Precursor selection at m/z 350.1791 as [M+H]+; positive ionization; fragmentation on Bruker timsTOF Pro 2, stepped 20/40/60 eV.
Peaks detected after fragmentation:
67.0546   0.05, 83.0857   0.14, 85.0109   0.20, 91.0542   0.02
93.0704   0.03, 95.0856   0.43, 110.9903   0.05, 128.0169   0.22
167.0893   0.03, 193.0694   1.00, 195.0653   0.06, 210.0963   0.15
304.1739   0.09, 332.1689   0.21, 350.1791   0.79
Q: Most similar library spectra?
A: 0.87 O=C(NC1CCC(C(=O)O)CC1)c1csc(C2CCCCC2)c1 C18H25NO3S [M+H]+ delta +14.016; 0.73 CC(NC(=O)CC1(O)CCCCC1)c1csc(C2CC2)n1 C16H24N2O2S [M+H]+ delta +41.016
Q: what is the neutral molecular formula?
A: C19H27NO3S
Q: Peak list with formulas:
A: 332.1689 C19H26NO2S+, 304.1739 C18H26NOS+, 210.0963 C11H16NOS+, 193.0694 C11H13OS+, 128.0169 C5H6NOS+, 95.0856 C7H11+, 85.0109 C4H5S+, 83.0857 C6H11+
Q: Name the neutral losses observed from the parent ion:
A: H2O (water) to 332.1689; CH2O2 (formic acid (or H2O + CO)) to 304.1739
Q: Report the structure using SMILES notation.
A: O=C(NC1CCCC(C(=O)O)CC1)c1csc(C2CCCCC2)c1
